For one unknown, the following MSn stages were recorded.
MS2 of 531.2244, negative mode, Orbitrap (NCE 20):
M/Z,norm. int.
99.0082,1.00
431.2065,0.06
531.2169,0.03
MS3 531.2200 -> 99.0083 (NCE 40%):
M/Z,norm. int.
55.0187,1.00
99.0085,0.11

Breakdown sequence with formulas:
C28H35O10- -(C24H32O7)-> C4H3O3-
1. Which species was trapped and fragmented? [M-H]-
2. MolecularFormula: C28H36O10
3. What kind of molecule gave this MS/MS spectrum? Terpene lactones
4. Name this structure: Dehydroandrographolide succinate
5. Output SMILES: C=C1CCC2C(C)(COC(=O)CCC(=O)O)C(OC(=O)CCC(=O)O)CCC2(C)C1C=CC1=CCOC1=O
